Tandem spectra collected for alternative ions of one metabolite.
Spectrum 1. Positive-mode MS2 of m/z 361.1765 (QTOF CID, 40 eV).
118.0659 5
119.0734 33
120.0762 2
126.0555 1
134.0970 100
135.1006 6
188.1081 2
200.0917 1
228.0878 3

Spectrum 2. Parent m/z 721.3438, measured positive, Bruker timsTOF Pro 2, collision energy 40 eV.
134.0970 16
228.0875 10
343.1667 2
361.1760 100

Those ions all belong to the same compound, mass 360.1692 from 361.1765 as [M+H]+; 360.1683 from 721.3438 as [2M+H]+.
FORMULA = C19H24N2O5
FRAGMENTS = from the [M+H]+ precursor, 134.0970 C9H12N+, 119.0734 C8H9N+, 118.0659 C8H8N+
SMILES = CCc1ccccc1N1CC(C(=O)N2CCOC(CC(=O)O)C2)CC1=O
